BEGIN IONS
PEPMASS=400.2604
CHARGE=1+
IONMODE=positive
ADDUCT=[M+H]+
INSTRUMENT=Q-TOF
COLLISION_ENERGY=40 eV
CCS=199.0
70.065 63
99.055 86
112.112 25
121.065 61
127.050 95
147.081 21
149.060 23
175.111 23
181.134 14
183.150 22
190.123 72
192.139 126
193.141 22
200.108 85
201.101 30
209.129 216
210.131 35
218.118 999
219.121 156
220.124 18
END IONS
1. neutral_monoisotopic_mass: 399.2522
2. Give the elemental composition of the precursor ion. C23H34N3O3+
3. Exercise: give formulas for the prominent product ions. 218.118 C13H16NO2+; 209.129 C11H17N2O2+; 192.139 C12H18NO+
4. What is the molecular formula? C23H33N3O3
5. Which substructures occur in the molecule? lactam; methoxy; urea; benzene ring; pyrrolidine
6. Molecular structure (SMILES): COc1cccc(CC2CCCN2C(=O)NC2CCN(C3CCCCC3)C2=O)c1
